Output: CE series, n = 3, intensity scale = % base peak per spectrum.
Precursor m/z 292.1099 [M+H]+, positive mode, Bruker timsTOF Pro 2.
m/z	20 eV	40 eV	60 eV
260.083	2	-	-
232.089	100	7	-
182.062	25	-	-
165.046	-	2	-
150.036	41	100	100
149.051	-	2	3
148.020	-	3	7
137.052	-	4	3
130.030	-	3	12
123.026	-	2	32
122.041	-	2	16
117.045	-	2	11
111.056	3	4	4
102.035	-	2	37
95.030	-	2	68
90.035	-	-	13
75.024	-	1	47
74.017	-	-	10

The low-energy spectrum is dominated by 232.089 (C12H11FN3O+), the high-energy spectrum by 150.036 (C8H5FNO+).
{"fragments": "232.089 C12H11FN3O+, 182.062 C9H9FNO2+, 150.036 C8H5FNO+, 123.026 C7H4FO+, 122.041 C7H5FN+, 95.030 C6H4F+", "formula": "C14H14FN3O3", "smiles": "COC(=O)c1c(F)cccc1NCc1nnc(C2CC2)o1"}
